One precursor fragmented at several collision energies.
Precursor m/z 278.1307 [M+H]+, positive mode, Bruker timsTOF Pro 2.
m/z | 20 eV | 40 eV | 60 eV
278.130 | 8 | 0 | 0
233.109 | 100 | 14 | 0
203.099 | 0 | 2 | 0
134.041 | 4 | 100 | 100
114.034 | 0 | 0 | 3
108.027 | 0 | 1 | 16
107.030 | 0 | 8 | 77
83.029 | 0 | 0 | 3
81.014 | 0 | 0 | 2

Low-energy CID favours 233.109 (C13H14FN2O+), whereas high-energy CID favours 134.041 (C8H5FN+).
FRAGMENTS: 233.109 C13H14FN2O+; 134.041 C8H5FN+; 107.030 C7H4F+
FORMULA: C14H16FN3O2
SMILES: CC1OCCN(Cc2ccc(C#N)c(F)c2)C1C(N)=O
